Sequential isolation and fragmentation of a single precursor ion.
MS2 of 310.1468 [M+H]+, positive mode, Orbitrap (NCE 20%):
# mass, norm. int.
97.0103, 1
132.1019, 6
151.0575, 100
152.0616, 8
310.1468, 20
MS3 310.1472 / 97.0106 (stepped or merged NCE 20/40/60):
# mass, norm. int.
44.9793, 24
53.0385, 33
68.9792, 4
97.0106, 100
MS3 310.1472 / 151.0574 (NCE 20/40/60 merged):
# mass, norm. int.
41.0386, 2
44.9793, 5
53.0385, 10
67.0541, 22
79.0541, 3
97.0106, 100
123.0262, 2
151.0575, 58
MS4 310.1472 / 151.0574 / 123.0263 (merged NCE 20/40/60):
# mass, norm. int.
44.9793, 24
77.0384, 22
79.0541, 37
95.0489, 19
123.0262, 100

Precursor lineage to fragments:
C16H24NO3S+, minus C11H19NO3 gives C5H5S+
C16H24NO3S+, minus C7H13NO3 gives C9H11S+, minus C2H4 gives C7H7S+
Predicted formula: C16H23NO3S
What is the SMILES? CN(CC1COCCO1)C(=O)C1(c2cccs2)CCCC1
